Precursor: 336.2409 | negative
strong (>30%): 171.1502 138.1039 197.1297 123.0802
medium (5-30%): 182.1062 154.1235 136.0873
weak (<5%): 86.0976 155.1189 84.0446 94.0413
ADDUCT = [M-H]-
FORMULA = C17H31N5O2
FRAGMENTS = 197.1297 C10H17N2O2-; 171.1502 C9H19N2O-; 154.1235 C9H16NO-; 138.1039 C7H12N3-; 123.0802 C8H11O-
GROUPS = amide; urea; pyrazole
SMILES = C(=O)(NCC(C)(C)C)C(C)(C)NC(=O)Nc1cc(CCC)nn1C
NAME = N-(2,2-dimethylpropyl)-2-methyl-2-{[(1-methyl-3-propyl-1H-pyrazol-5-yl)carbamoyl]amino}propanamide
INSTRUMENT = Bruker timsTOF Pro 2
COLLISION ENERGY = 40 eV
CCS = 193.3
